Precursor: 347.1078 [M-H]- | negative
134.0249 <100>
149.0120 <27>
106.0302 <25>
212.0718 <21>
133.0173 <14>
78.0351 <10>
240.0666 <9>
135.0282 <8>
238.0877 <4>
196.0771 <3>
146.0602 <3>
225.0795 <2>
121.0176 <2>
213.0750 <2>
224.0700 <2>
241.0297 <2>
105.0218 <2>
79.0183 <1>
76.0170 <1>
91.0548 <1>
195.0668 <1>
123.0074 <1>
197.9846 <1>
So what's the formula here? C17H20N2O4S
Label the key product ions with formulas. 238.0877 C15H12NO2-, 196.0771 C13H10NO-
What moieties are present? amide; methoxy; sulfonamide; benzene ring
Structure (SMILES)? CN(C)S(=O)(=O)c1cc(NC(=O)c2cccc(C)c2)ccc1OC
Chemical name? N-[3-(dimethylsulfamoyl)-4-methoxyphenyl]-3-methylbenzamide
Instrument: Bruker timsTOF Pro 2
Collision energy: 60 eV
CCS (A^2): 186.7
